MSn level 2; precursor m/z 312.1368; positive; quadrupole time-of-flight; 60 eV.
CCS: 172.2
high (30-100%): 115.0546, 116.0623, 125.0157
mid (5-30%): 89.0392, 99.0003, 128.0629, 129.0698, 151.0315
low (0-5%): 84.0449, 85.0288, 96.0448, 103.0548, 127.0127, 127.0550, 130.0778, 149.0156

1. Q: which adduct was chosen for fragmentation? [M+H]+
2. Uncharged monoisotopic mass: 311.1288
3. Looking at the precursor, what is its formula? C16H23ClNO3+
4. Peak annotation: 151.0315 C9H8Cl+; 125.0157 C7H6Cl+; 116.0623 C9H8+; 115.0546 C9H7+; 89.0392 C7H5+
5. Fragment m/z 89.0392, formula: C7H5+
6. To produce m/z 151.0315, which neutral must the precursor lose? C7H15NO3
7. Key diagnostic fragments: 125.0157 = chlorobenzyl
8. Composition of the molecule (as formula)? C16H22ClNO3
9. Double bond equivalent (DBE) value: 6
10. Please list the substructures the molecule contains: carboxylic acid; alcohol; tertiary amine; benzene ring; aryl chloride
11. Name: 4-[2-(4-chlorophenyl)azepan-1-yl]-3-hydroxybutanoic acid
12. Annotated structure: O=C(O)CC(O)CN1CCCCCC1c1ccc(Cl)cc1
